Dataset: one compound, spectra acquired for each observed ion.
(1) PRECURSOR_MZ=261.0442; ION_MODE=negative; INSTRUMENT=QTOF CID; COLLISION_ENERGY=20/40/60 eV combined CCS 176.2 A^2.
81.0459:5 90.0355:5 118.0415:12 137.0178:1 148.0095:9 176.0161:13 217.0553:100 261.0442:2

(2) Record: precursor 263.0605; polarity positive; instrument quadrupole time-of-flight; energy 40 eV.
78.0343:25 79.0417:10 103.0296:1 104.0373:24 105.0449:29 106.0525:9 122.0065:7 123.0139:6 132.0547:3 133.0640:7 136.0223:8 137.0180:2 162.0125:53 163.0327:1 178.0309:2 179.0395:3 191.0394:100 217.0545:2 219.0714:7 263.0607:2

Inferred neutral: 262.0515 from 261.0442 as [M-H]-, 262.0532 from 263.0605 as [M+H]+
Question: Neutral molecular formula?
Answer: C11H10N4O2S
Question: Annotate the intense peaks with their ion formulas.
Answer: from the [M+H]+ precursor, 219.0714 C10H11N4S+, 191.0394 C8H7N4S+, 162.0125 C7H4N3S+, 79.0417 C5H5N+, 78.0343 C5H4N+
Question: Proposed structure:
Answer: O=C(O)C1CN(c2nnc(-c3ccccn3)s2)C1
Question: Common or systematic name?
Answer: 1-[5-(pyridin-2-yl)-1,3,4-thiadiazol-2-yl]azetidine-3-carboxylic acid
